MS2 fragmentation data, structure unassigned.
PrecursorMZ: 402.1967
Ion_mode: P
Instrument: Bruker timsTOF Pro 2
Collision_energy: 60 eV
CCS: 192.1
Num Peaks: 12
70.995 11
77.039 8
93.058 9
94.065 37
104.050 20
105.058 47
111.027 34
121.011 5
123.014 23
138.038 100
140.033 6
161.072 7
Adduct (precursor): [M+H]+
Enter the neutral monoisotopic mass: 401.1885
Which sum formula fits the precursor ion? C20H28N5O2S+
Give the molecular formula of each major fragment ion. 161.072 C9H9N2O+, 138.038 C7H8NS+, 123.014 C6H5NS+, 121.011 C7H5S+, 105.058 C7H7N+, 104.050 C7H6N+, 93.058 C6H7N+
Which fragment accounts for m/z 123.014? C6H5NS+
Determine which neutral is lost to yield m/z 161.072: C11H19N3OS
Which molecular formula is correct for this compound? C20H27N5O2S
From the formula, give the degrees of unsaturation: 10
Identify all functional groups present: amide; secondary amine; morpholine; pyrazole; thiazole
SMILES: O=C(c1cnn2c1CC(CNCc1cnc(C3CC3)s1)CC2)N1CCOCC1
